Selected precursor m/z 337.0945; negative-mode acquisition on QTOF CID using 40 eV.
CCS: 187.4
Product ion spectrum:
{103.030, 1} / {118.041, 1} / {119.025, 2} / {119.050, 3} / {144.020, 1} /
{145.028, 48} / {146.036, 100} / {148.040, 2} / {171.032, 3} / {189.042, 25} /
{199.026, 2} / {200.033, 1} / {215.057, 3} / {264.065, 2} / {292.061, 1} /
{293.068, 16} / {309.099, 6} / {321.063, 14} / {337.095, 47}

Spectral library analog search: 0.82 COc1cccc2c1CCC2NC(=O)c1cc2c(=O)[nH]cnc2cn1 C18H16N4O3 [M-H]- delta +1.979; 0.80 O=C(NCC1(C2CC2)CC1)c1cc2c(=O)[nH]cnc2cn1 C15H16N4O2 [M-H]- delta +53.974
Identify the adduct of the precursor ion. [M-H]-
Formula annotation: C17H14N4O4
Contained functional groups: amide; benzene ring; pyridine; pyrimidine
Which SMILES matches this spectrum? c12cc(C(C)NC(=O)c3cc4c(=O)[nH]cnc4cn3)ccc1OCO2
